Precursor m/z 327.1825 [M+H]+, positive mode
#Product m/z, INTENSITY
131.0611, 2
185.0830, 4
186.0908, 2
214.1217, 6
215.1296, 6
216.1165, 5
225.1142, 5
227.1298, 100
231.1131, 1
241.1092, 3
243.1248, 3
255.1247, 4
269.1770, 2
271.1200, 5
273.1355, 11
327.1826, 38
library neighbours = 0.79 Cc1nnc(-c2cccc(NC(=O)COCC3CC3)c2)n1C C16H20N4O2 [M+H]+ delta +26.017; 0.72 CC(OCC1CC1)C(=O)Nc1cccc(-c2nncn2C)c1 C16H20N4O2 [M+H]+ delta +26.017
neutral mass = 326.1743
candidate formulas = C12H28Cl2N6 (-0.1 ppm), C17H27ClN2O2 (-2.7 ppm), C18H22N4O2 (+2.9 ppm), C15H26N4O2S (-7.4 ppm), C11H19FN10O (+7.6 ppm); 32 CHNOPSFCl formulas within 10 ppm
formula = C18H22N4O2
smiles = O=C(COCC1CC1)Nc1ccc(-c2nnc3n2CCCC3)cc1
instrument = Bruker timsTOF Pro 2
collision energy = 40 eV
ccs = 190.4
